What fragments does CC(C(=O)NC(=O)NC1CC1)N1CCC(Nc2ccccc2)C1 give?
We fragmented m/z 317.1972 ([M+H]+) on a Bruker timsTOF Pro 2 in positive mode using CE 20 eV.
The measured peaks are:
- STRONG: 189.139 [C12H17N2+]; 260.140 [C14H18N3O2+]
- MEDIUM: 234.160 [C13H20N3O+]; 317.198 [C17H25N4O2+]
- WEAK: 139.087 [C7H11N2O+]
